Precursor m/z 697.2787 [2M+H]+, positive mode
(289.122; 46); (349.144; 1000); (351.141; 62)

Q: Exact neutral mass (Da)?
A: 348.1353
Q: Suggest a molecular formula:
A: C17H21ClN4O2
Q: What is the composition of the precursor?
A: C34H43Cl2N8O4+
Q: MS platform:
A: Bruker timsTOF Pro 2
Q: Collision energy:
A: 20/40/60 eV combined
Q: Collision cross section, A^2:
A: 258.0
